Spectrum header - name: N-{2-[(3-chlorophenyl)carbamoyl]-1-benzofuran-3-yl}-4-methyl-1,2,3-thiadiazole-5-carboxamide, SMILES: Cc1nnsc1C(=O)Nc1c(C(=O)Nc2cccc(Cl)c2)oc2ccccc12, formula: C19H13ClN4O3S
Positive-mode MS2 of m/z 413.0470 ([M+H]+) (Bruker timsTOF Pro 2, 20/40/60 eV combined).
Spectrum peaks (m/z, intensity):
    98.9903 ... 9
    101.0172 ... 10 = C3H5N2S+
    102.0341 ... 8 = C7H4N+
    130.0295 ... 26 = C8H4NO+
    154.0059 ... 7 = C7H5ClNO+
    160.0397 ... 6 = C9H6NO2+
    170.0603 ... 10
    186.0189 ... 100 = C10H4NO3+
    199.0631 ... 14
    202.0325 ... 7
    230.0276 ... 14
    232.0433 ... 24
    258.0227 ... 13
    286.0285 ... 29 = C13H8N3O3S+
    313.0378 ... 64 = C16H10ClN2O3+
    413.0479 ... 7 = C19H14ClN4O3S+
